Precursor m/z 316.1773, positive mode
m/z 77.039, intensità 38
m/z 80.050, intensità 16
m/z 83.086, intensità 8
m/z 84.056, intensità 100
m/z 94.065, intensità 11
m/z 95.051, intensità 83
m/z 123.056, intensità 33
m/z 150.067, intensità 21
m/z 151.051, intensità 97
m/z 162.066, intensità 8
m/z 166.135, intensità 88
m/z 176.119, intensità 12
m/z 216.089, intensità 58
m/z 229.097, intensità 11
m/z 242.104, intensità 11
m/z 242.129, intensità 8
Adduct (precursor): [M+H]+. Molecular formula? C16H21N5O2. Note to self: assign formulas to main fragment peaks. 242.104 C12H12N5O+; 216.089 C10H10N5O+; 176.119 C10H14N3+; 166.135 C9H16N3+; 151.051 C7H7N2O2+; 150.067 C7H8N3O+; 123.056 C6H7N2O+; 84.056 C3H6N3+. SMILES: Cc1n[nH]c(=O)c(C(=O)Nc2cc(C3CCCCC3)[nH]n2)c1C. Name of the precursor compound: N-(5-cyclohexyl-1H-pyrazol-3-yl)-5,6-dimethyl-3-oxo-2,3-dihydropyridazine-4-carboxamide. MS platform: Bruker timsTOF Pro 2. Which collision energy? 60 eV. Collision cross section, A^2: 180.5.
